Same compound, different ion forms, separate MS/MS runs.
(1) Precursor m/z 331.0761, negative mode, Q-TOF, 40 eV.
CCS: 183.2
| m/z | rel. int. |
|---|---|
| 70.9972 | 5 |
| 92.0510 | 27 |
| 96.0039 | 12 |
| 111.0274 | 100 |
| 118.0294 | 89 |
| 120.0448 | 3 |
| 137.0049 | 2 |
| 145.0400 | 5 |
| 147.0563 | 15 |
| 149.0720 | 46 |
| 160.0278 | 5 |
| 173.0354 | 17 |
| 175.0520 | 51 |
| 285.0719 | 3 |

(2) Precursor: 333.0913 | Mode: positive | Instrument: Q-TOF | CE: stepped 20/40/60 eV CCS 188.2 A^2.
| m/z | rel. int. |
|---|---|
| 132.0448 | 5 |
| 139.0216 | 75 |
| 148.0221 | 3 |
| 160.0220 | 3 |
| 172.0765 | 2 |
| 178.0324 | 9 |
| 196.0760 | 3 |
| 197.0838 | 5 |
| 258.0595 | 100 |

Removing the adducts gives 332.0834 from 331.0761 as [M-H]-; 332.0840 from 333.0913 as [M+H]+.
formula	C16H16N2O4S
fragments	from the [M-H]- precursor, 175.0520 C9H7N2O2-; 149.0720 C8H9N2O-; 118.0294 C7H4NO-; 111.0274 C6H7S-; 92.0510 C6H6N-
smiles	Cc1cc(C(=O)Nc2cccc(C(=O)NCC(=O)O)c2)sc1C
